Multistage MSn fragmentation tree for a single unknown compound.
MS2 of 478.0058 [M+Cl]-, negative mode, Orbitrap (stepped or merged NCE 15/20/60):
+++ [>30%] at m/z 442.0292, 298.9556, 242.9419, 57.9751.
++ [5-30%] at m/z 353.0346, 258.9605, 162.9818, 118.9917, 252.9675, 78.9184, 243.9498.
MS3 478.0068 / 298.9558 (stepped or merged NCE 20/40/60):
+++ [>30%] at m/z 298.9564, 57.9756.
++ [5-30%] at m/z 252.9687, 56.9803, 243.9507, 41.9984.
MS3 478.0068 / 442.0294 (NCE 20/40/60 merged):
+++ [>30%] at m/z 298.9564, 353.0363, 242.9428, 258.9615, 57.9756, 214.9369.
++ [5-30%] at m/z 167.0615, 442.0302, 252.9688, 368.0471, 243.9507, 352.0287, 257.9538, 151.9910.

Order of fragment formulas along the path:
C20H15Cl3N5OS-, minus ClH gives C20H14Cl2N5OS-
formula	C20H15Cl2N5OS
smiles	Nn1c(SCC(=O)Nc2ccc3ccccc3c2)nnc1-c1ccc(Cl)c(Cl)c1
